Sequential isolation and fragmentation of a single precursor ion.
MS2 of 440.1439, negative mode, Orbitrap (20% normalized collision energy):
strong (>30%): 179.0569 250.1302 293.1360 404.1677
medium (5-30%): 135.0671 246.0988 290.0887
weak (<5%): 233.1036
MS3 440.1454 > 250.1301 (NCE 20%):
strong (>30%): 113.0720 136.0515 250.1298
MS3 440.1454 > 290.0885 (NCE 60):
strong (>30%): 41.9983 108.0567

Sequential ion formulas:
C17H23ClN7O5- -(C6H7ClN2O3)-> C11H16N5O2-
C17H23ClN7O5- -(C5H11ClN2O)-> C12H12N5O4-
{"adduct": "[M+Cl]-", "formula": "C17H23N7O5", "class": "Amino acids, peptides, and analogues", "smiles": "N1(C)C(=O)CC(C(=O)NC(Cc2cnc[nH]2)C(=O)N2CCCC2C(N)=O)NC1=O", "name": "Taltirelin"}
